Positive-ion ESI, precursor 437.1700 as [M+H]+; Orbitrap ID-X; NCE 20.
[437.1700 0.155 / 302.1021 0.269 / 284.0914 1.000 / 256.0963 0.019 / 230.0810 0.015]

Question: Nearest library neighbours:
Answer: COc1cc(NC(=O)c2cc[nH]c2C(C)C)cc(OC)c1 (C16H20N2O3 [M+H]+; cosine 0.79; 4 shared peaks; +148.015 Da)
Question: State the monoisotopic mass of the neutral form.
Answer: 436.1634
Question: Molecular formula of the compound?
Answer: C24H24N2O6
Question: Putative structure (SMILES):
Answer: N(C(=O)c1cccc(C(=O)Nc2ccc(OC)cc2OC)c1)c1ccc(OC)cc1OC
